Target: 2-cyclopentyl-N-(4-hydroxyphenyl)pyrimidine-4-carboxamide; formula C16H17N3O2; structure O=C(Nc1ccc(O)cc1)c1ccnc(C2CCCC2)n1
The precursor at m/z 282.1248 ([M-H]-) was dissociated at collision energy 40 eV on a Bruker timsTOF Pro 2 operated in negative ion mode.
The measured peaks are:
- '78.035': 10.5 = C5H4N-
- '93.035': 6.4 = C6H5O-
- '106.030': 17.1 = C6H4NO-
- '107.038': 76.5 = C6H5NO-
- '118.030': 2.9 = C7H4NO-
- '134.024': 100.0 = C7H4NO2-
- '147.093': 19.2 = C9H11N2-
- '161.108': 3.2
- '227.119': 2.2
- '239.119': 5.3
- '254.130': 7.7 = C15H16N3O-
- '281.118': 3.8
- '282.125': 20.3 = C16H16N3O2-
Collision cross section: 179.2
